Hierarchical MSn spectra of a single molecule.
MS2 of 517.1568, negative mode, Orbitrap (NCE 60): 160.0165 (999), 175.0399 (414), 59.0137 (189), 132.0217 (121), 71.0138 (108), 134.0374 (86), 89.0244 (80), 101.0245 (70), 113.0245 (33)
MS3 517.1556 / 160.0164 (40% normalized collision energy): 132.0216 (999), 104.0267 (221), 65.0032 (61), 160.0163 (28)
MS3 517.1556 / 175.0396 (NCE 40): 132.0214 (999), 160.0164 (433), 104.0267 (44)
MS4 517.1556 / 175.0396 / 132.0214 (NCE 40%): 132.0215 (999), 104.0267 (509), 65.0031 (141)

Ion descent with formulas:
C22H29O14-, minus C13H25O11 gives C9H4O3-
C22H29O14-, minus C12H22O11 gives C10H7O3-, minus C2H3O gives C8H4O2-
adduct	[M-H]-
formula	C22H30O14
class	Phenylpropanoids and polyketides > Cinnamic acids and derivatives > Hydroxycinnamic acids and derivatives
np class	Shikimates and Phenylpropanoids; Phenylpropanoids (C6-C3); Cinnamic acids and derivatives
smiles	COc1cc(C=CC(=O)OC2C(O)C(CO)OC2(CO)OC2OC(CO)C(O)C(O)C2O)ccc1O
name	Sibiricose A5
